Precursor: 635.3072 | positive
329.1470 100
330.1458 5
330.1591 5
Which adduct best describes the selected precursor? [2M+Na]+
What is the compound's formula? C16H22N2O4
Which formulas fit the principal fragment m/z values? 329.1470 C16H22N2NaO4+
Instrument: Bruker timsTOF Pro 2
Collision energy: stepped 20/40/60 eV
CCS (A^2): 231.4
